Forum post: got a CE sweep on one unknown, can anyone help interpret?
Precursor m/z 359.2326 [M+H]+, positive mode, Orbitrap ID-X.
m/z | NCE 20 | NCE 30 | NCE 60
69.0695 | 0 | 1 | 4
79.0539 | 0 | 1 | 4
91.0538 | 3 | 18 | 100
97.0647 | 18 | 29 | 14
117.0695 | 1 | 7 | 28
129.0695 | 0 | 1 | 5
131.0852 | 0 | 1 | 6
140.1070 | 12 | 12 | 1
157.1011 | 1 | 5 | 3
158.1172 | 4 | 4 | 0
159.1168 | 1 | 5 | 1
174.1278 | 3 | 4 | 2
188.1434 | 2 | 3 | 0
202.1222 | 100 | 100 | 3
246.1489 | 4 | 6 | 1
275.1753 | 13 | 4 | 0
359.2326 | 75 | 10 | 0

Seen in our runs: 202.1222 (C13H16NO+) tops the low-energy scan, 91.0538 (C7H7+) tops the high-energy scan.
FRAGMENTS: 275.1753 C16H23N2O2+, 202.1222 C13H16NO+, 140.1070 C8H14NO+, 117.0695 C9H9+, 97.0647 C6H9O+, 91.0538 C7H7+
FORMULA: C21H30N2O3
SMILES: O=C(N1CCC(Cc2ccccc2)CC1)N1CCOC2(CCCOC2)C1
